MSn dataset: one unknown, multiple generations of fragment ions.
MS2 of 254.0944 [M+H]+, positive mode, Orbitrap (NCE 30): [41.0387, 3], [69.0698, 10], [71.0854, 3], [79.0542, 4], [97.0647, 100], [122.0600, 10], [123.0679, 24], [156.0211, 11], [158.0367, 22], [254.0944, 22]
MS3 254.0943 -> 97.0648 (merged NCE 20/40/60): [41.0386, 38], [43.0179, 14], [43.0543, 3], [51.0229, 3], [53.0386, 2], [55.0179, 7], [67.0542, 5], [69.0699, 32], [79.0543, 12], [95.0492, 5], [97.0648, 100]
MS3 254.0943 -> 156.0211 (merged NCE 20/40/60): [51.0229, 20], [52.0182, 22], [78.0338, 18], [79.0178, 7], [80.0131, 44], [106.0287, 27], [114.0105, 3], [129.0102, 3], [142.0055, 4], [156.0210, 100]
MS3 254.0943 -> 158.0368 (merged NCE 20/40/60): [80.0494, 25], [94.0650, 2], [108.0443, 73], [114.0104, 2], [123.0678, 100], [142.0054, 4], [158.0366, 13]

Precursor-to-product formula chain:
C13H17ClNO2+ -(C7H8ClNO)-> C6H9O+
C13H17ClNO2+ -(C6H10O)-> C7H7ClNO+
C13H17ClNO2+ -(C6H8O)-> C7H9ClNO+
What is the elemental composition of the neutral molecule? C13H16ClNO2
Top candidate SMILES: COc1ccc(NC(=O)C2CC2(C)C)cc1Cl
